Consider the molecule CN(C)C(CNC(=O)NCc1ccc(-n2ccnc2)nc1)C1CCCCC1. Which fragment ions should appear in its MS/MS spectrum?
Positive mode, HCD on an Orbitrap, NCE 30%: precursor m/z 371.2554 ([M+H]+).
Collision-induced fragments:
large, >30%: 201.0770,171.1856. medium, 5-30%: 326.1976,197.1648,158.0712,154.1589,126.1276,58.0651.
